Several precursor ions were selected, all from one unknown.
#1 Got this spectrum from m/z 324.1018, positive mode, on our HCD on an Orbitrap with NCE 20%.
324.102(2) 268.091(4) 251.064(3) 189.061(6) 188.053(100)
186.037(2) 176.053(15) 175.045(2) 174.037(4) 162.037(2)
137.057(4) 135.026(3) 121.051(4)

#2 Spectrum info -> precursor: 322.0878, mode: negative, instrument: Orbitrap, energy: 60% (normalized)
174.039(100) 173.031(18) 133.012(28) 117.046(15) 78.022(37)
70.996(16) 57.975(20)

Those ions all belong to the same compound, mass 323.0945 from 324.1018 as [M+H]+, 323.0951 from 322.0878 as [M-H]-.
FORMULA: C15H13N7S
FRAGMENTS: from the [M+H]+ precursor, 189.061 C11H11NS+, 188.053 C11H10NS+, 176.053 C10H10NS+, 174.037 C10H8NS+, 137.057 C4H5N6+
SMILES: c1ccc(-c2csc(CCNc3ccc4nnnn4n3)n2)cc1
